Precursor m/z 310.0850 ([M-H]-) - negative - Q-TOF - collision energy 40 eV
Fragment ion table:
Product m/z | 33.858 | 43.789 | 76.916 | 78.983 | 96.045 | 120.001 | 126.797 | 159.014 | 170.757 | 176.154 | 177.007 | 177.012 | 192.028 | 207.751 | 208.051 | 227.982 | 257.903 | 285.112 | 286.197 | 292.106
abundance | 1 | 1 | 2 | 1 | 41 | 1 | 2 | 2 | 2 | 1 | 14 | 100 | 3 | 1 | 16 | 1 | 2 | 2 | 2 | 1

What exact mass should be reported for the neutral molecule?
311.0924
Assign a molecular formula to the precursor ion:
C15H17ClNO4-
Main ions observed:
177.012 C10H6ClO-; 96.045 C5H6NO-
Suggest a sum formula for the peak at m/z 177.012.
C10H6ClO-
If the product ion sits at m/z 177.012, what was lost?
C5H11NO3
Empirical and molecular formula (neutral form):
C15H18ClNO4
Rings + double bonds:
7
Functional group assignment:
carboxylic acid, amide, methoxy, benzene ring, aryl chloride
Give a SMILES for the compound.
O(C)CCN(CC(=O)O)C(=O)C1CC1c1ccccc1Cl
